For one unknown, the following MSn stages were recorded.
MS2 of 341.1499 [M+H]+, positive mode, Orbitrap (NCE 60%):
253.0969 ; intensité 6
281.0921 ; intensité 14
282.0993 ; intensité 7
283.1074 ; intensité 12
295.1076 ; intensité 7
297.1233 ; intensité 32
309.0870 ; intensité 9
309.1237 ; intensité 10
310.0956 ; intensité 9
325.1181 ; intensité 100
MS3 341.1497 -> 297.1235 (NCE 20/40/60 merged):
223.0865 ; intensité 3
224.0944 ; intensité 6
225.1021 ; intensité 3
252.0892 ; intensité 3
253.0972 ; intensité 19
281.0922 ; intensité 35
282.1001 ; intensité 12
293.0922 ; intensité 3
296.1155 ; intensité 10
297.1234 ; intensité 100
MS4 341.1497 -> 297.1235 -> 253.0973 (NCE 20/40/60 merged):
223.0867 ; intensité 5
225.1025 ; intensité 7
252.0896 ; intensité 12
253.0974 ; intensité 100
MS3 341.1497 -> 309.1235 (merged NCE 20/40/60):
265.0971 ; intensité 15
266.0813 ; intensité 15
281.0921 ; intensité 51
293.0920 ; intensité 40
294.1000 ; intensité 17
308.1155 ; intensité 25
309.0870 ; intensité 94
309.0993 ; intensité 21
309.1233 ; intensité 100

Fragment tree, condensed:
C19H21N2O4+ -(C2H4O)-> C17H17N2O3+ -(C2H4O)-> C15H13N2O2+
C19H21N2O4+ -(CH4O)-> C18H17N2O3+
FORMULA	C19H20N2O4
SMILES	COc1cc(N)c(-c2ccc3cc(OC)c(OC)cc3n2)cc1OC
